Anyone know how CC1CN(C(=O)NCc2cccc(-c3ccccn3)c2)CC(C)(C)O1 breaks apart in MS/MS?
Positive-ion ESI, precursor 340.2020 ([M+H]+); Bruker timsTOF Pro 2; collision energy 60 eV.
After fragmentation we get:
167.074|100% C12H9N+
168.081|77% C12H10N+
211.087|10% C13H11N2O+
112.113|7% C7H14N+
141.070|6%
166.066|6% C12H8N+
156.081|3% C11H10N+
82.066|2% C5H8N+
153.058|2% C11H7N+
CCS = 181.8
